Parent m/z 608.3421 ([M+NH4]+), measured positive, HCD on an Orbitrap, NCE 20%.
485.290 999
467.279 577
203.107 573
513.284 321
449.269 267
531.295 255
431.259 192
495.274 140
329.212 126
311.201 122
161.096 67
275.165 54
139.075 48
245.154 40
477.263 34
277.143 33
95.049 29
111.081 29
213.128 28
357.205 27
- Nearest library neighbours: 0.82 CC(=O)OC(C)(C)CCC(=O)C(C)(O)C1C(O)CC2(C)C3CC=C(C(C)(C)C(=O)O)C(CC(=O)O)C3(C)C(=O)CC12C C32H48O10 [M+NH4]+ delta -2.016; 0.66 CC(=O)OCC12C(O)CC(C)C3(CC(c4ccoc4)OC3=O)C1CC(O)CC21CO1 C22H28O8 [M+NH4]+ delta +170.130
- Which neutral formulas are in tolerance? C32H46O10 (-1.4 ppm), C37H39FN4O2 (+4.4 ppm), C18H43F5N10O4S (-4.6 ppm); 188 CHNOPSFCl formulas within 5 ppm
- What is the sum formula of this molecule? C32H46O10
- Formula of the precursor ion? C32H50NO10+
- Peak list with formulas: 485.290 C29H41O6+, 467.279 C29H39O5+, 203.107 C13H15O2+
- What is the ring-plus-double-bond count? 10
- Propose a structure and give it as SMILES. C(C)(O)(C(=O)C=CC(C)(C)OC(C)=O)C1C(O)CC2(C)C3CC=C(C(C)(C)C(=O)O)C(CC(=O)O)C3(C)C(=O)CC12C
